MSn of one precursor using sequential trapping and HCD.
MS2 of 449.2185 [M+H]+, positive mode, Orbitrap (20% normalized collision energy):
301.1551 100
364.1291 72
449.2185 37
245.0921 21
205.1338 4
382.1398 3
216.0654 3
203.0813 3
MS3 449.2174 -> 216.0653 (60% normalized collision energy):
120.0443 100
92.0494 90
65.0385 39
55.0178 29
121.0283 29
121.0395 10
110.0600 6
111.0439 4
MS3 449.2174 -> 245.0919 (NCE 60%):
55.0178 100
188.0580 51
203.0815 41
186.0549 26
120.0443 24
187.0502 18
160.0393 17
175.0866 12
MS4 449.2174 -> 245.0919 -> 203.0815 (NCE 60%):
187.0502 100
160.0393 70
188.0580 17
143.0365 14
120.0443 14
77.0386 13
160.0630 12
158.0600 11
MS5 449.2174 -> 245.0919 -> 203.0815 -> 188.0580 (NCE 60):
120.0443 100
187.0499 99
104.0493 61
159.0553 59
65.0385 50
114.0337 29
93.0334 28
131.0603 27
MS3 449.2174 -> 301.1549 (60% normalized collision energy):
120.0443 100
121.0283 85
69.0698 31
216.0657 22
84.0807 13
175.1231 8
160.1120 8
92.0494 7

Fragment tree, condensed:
C25H29N4O4+ -(C13H19N3O)-> C12H10NO3+
C25H29N4O4+ -(C12H16N2O)-> C13H13N2O3+ -(C2H2O)-> C11H11N2O2+ -(CH3)-> C10H8N2O2+
- Formula: C25H28N4O4
- Please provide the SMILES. COc1ccccc1-c1noc(CCCC(=O)Nc2ccc(C(=O)N3CCCCC3)cc2)n1
